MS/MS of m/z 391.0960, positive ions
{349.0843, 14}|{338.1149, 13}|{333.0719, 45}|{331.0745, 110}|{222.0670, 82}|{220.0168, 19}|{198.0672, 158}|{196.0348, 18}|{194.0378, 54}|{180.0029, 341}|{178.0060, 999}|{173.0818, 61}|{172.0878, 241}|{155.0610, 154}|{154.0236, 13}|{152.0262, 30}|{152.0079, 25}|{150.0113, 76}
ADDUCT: [M+H]+
FORMULA: C21H15ClN4O2
FRAGMENTS: 178.0060 C9H5ClNO+, 172.0878 C10H10N3+, 155.0610 C10H7N2+
GROUPS: amide, benzene ring, pyridine, aryl chloride
SMILES: c1(NC(=O)c2c(-c3ccccc3Cl)noc2C)ccc(-c2ccccn2)cn1
INSTRUMENT: Bruker timsTOF Pro 2
COLLISION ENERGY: 40 eV
CCS: 191.2
